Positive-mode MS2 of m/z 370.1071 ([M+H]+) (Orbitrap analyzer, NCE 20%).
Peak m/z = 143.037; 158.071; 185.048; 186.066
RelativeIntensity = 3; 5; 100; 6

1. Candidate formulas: C10H22F2NO9P (-0.5 ppm), C15H19N3O6S (+1.0 ppm), C18H16ClN5O2 (+1.5 ppm), C15H17ClFN5O3 (-1.5 ppm), C10H17ClF5N5O2 (+2.0 ppm); 61 CHNOPSFCl formulas within 5 ppm
2. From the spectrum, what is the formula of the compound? C18H16ClN5O2
3. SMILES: CC(=O)Nc1cc(NC(=O)Cc2cnn(-c3ccccc3)n2)ccc1Cl
